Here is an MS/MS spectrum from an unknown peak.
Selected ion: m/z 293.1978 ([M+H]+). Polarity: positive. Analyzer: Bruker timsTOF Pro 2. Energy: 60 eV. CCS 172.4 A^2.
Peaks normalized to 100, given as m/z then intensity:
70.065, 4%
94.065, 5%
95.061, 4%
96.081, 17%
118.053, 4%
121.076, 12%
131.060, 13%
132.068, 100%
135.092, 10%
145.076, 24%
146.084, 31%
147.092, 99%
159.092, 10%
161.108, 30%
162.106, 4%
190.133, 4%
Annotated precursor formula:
C15H25N4O2+
Proposed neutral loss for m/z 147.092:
C6H14N2O2
Which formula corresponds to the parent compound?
C15H24N4O2
From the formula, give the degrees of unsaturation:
6
What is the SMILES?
CON(C)C(=O)CCN1CCC(c2nccc(C)n2)CC1
